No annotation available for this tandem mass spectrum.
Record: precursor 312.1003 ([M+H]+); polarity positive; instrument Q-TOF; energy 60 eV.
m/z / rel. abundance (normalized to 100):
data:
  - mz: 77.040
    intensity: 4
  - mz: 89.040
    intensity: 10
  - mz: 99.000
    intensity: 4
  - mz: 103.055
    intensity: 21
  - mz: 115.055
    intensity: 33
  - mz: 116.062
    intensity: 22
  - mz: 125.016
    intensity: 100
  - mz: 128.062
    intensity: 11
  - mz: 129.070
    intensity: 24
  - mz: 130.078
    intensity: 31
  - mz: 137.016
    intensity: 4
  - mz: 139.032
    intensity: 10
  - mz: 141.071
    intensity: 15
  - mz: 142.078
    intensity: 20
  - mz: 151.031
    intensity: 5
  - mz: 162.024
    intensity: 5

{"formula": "C15H18ClNO4", "groups": "carboxylic acid; amide; benzene ring; aryl chloride", "smiles": "CC(NC(=O)C1(c2ccccc2Cl)CCOCC1)C(=O)O"}
